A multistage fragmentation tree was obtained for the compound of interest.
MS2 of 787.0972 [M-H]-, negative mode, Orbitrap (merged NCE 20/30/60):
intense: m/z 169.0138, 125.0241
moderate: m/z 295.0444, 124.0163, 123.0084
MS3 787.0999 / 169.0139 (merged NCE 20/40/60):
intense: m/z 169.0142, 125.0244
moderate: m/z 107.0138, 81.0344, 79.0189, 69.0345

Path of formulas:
C34H27O22-, minus C27H22O17 gives C7H5O5-
1. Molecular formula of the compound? C34H28O22
2. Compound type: Phenylpropanoids and polyketides > Tannins
3. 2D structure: O=C(OCC1OC(OC(=O)c2cc(O)c(O)c(O)c2)C(OC(=O)c2cc(O)c(O)c(O)c2)C(O)C1OC(=O)c1cc(O)c(O)c(O)c1)c1cc(O)c(O)c(O)c1
4. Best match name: 1,2,4,6-tetragalloylglucose
